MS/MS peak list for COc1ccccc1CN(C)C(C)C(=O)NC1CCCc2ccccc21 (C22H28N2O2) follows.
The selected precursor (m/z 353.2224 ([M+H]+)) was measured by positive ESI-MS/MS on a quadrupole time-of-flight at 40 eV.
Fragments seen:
(91.055) 81 = C7H7+ | (93.070) 15 = C7H9+ | (121.065) 100 = C8H9O+ | (131.086) 6 = C10H11+
